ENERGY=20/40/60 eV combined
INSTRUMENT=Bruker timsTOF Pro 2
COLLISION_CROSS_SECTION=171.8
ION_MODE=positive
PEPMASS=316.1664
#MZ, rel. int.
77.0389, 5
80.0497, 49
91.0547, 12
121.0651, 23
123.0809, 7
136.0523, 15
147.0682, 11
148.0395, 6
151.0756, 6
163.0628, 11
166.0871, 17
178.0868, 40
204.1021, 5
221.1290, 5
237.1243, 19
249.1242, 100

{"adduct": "[M+H]+", "neutral_mass": "315.1583", "precursor_ion": "C17H22N3O3+", "fragments": "249.1242 C13H17N2O3+, 178.0868 C10H12NO2+, 80.0497 C5H6N+", "formula": "C17H21N3O3", "rdbe": "9", "groups": "lactam, methoxy, secondary amine, benzene ring", "smiles": "COc1cc(OC)cc(N2CCC(NCc3ccc[nH]3)C2=O)c1"}
